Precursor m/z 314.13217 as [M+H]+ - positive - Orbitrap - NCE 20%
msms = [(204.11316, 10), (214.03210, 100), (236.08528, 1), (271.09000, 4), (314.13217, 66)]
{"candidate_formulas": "C17H19N3OS (0.0 ppm), C16H21ClFNO2 (+1.3 ppm), C12H22F2NO4P (-1.8 ppm), C14H20FN3O2S (-3.6 ppm), C19H20ClNO (+5.0 ppm); 15 CHNOPSFCl formulas within 5 ppm", "formula": "C17H19N3OS", "fragments": "271.09000 C15H15N2OS+, 214.03210 C12H8NOS+, 204.11316 C11H14N3O+", "smiles": "CN1CCN(C(=O)c2cccnc2Sc2ccccc2)CC1", "name": "1-methyl-4-{[2-(phenylsulfanyl)-3-pyridinyl]carbonyl}piperazine"}
